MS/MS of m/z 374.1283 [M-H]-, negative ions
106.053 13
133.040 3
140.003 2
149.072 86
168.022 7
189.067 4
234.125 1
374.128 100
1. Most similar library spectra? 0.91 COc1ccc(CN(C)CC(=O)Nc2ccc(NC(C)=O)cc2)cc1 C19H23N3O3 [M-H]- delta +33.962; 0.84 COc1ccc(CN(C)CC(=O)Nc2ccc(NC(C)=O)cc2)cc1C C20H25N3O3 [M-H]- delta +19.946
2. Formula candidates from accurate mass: C19H22ClN3O3 (+1.6 ppm), C12H24F3N5OS2 (-5.0 ppm), C15H23F5NO2P (-8.2 ppm); 99 CHNOPSFCl formulas within 10 ppm
3. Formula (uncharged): C19H22ClN3O3
4. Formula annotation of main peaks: 189.067 C10H9N2O2-, 168.022 C8H7ClNO-, 149.072 C8H9N2O-, 106.053 C6H6N2-
5. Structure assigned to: 2-{[(3-chloro-4-methoxyphenyl)methyl](methyl)amino}-N-(4-acetamidophenyl)acetamide
6. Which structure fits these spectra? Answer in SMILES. COc1ccc(CN(C)CC(=O)Nc2ccc(NC(C)=O)cc2)cc1Cl
7. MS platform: Bruker timsTOF Pro 2
8. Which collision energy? stepped 20/40/60 eV
9. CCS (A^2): 201.9
